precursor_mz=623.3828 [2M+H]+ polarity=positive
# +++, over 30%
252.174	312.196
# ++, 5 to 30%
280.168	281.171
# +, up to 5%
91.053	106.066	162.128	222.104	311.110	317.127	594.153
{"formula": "C20H25NO2", "precursor_ion": "C40H51N2O4+", "fragments": "312.196 C20H26NO2+, 280.168 C19H22NO+, 252.174 C18H22N+, 162.128 C11H16N+, 91.053 C7H7+", "diagnostic_ions": "91.053 = benzyl/tropylium", "smiles": "CC(C)C(CNC(=O)C(OC)c1ccccc1)c1ccccc1", "instrument": "Bruker timsTOF Pro 2", "collision_energy": "stepped 20/40/60 eV", "ccs": "244.8"}
